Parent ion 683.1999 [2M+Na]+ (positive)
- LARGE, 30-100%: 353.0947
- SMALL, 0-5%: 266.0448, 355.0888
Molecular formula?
C14H19FN2O4S
What's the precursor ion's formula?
C28H38F2N4NaO8S2+
MS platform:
Bruker timsTOF Pro 2
CE:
60 eV
Collision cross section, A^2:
246.7
